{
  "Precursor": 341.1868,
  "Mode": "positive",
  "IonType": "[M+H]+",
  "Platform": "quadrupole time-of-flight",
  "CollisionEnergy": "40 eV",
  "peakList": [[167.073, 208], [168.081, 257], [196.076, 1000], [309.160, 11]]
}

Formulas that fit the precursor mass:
C17H31ClF2S (-2.3 ppm), C20H24N2O3 (+2.4 ppm), C25H24O (-9.4 ppm); 41 CHNOPSFCl formulas within 10 ppm
Chemical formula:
C20H24N2O3
What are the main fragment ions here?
196.076 C13H10NO+; 168.081 C12H10N+; 167.073 C12H9N+
Best-matching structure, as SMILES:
C1C(OC)CN(C(=O)c2cccc(-c3ccccn3)c2C)C1COC
